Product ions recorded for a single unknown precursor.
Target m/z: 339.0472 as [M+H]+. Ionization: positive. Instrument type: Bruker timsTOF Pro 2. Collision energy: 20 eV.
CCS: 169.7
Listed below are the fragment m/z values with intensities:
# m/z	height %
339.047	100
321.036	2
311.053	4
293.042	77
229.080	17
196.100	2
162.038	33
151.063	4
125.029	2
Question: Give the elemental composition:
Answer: C14H14N2O4S2
Question: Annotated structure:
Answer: O=C(O)Cc1cccc(NS(=O)(=O)c2cnc(C3CC3)s2)c1
